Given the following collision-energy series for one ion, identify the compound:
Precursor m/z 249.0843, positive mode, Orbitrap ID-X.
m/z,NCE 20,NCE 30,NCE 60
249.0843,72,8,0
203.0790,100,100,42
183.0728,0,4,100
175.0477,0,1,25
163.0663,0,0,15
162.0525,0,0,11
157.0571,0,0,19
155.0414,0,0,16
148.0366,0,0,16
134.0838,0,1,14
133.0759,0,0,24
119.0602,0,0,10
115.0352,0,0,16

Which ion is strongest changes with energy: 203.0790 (C9H10F3N2+) at the low end, 183.0728 (C9H9F2N2+) at the high end.
adduct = [M+H]+
formula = C10H11F3N2O2
smiles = CC(C(=O)O)n1nc(C(F)(F)F)c2c1CCC2
